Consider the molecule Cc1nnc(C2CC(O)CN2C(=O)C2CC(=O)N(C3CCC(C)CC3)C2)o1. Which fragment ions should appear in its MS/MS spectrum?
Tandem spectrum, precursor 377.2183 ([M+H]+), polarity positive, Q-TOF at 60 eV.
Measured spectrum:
strong (>30%): 86.0613 [C4H8NO+] 97.1021 [C7H13+]
medium (5-30%): 68.0511 [C4H6N+] 84.0454 [C4H6NO+] 85.0406 [C3H5N2O+] 96.0457 [C5H6NO+] 111.0563 [C5H7N2O+] 124.0403 [C6H6NO2+] 126.1283 [C8H16N+] 135.0563 [C7H7N2O+] 140.0714 [C7H10NO2+] 142.0507 [C6H8NO3+]
weak (<5%): 112.0408 [C5H6NO2+] 114.0556 [C5H8NO2+] 168.0682 197.0929 [C9H13N2O3+]
